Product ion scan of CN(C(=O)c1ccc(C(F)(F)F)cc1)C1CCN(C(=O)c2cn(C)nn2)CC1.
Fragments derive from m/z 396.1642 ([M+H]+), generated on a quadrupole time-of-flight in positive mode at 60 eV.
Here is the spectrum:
84.045 100 = C4H6NO+ | 82.066 79 = C5H8N+ | 145.027 64 = C7H4F3+ | 173.022 50 = C8H4F3O+ | 186.053 45 = C9H7F3N+ | 108.082 35 | 110.036 31 | 94.066 24 | 109.089 19 | 80.050 15 = C5H6N+ | 82.029 14 = C4H4NO+ | 83.061 10 | 137.108 8 | 109.076 7 = C6H9N2+ | 79.055 6 = C6H7+ | 91.055 6 | 67.042 5 = C4H5N+ | 106.065 5 = C7H8N+
